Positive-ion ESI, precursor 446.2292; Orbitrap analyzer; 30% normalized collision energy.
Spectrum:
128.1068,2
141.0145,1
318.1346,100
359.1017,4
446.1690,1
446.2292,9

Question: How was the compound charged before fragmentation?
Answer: [M+H]+
Question: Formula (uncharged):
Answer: C24H27N7O2
Question: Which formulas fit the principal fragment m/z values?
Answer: 318.1346 C18H16N5O+
Question: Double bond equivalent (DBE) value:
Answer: 15
Question: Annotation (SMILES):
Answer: Cc1ccc(C)c(-c2cc3c4nnc(CCC(=O)N5CCC(C(N)=O)CC5)n4ccn3n2)c1
